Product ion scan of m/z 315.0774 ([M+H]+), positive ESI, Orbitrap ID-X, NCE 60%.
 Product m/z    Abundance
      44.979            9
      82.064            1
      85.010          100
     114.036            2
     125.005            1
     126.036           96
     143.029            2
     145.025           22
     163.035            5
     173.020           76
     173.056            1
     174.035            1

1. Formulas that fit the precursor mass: C14H13F3N2OS (+0.2 ppm), C9H11FN8O2S (-2.7 ppm), C17H12F2N2S (+3.8 ppm), C12H20Cl2O5 (+4.3 ppm); 36 CHNOPSFCl formulas within 5 ppm
2. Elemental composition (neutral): C14H13F3N2OS
3. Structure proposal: Cc1nc(CCNC(=O)c2ccc(C(F)(F)F)cc2)cs1
